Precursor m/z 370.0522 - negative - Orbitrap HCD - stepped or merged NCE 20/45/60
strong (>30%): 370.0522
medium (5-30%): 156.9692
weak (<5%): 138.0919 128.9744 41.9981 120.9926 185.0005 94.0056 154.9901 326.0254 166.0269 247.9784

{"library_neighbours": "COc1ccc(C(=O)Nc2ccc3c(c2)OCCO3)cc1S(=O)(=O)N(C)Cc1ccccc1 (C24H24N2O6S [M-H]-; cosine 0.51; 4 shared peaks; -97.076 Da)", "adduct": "[M-H]-", "formula": "C16H18ClNO5S", "smiles": "O=C(CC1CCC2CC12)NS(=O)(=O)c1cc2c(cc1Cl)OCCO2"}
